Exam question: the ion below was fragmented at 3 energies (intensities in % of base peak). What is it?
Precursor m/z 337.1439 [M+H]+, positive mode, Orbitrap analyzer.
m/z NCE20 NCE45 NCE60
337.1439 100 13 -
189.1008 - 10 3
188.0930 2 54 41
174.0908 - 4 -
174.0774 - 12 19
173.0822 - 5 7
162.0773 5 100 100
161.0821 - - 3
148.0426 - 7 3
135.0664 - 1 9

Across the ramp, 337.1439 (C14H21N6O2S+) is the base peak at the low end and 162.0773 (C7H8N5+) at the high end.
fragments	189.1008 C9H11N5+; 188.0930 C9H10N5+; 174.0774 C8H8N5+; 162.0773 C7H8N5+
formula	C14H20N6O2S
smiles	CN(CC1CN(c2ncnc3ncn(C)c23)C1)S(=O)(=O)C1CC1
